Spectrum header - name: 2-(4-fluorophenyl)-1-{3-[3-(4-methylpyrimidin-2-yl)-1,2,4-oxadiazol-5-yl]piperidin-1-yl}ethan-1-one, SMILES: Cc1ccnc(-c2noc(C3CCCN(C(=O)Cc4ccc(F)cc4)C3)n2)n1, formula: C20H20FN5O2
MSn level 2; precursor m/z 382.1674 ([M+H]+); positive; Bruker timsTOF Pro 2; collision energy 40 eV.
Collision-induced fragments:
#ProductMz	Rel. Int. [%]	annotation
82.065	6.1	C5H8N+
84.081	11.1	C5H10N+
94.065	13.7	C6H8N+
109.045	79.3	C7H6F+
112.076	5.8	C6H10NO+
135.067	39.3	C6H7N4+
136.051	12.9
189.078	24.7
203.093	19.7
217.109	100.0
229.109	53.4
246.136	56.4
CCS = 174.5
